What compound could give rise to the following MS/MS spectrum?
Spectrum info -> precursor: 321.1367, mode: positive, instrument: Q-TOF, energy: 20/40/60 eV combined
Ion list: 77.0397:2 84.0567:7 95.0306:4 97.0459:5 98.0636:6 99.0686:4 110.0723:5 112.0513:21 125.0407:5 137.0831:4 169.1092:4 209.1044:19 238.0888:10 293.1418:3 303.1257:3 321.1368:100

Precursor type [M+H]+; M(neutral) = 321.1367 - 1.0073 = 320.1294 Da.
50 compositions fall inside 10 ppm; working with C15H17FN4O3 (+3.0 ppm; RDBE 9).
Key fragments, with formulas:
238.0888 C12H13FNO3+, loss of C3H5N3
125.0407 C7H6FO+, loss of C8H12N4O2
97.0459 C6H6F+, loss of C9H12N4O3
95.0306 C6H4F+, loss of C9H14N4O3
84.0567 C3H6N3+, loss of C12H12FNO3
Fragment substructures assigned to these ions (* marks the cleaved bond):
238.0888 *C1CN(C(=O)COc2ccccc2F)CCO1
125.0407 *COc1ccccc1F
97.0459 *c1ccccc1F
95.0306 *c1ccccc1F
The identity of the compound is Cn1cnnc1C1CN(C(=O)COc2ccccc2F)CCO1, formula C15H17FN4O3.
Stereochemistry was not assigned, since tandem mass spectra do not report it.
